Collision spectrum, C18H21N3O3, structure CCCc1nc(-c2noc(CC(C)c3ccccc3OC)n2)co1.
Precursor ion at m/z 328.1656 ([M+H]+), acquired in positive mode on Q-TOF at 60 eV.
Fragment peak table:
135.0810 44
120.0576 13
105.0702 100
103.0547 45
91.0547 10
79.0545 37
77.0390 33
Collision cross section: 175.7
